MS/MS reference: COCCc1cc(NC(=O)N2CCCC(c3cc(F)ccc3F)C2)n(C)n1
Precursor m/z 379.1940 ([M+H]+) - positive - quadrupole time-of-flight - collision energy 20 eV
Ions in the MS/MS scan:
**tall, above 30% of base peak** 182.0930, 379.1945
**medium, 5-30%** 150.0668, 198.1097
**short, below 5%** 347.1676
Ion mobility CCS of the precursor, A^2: 192.6
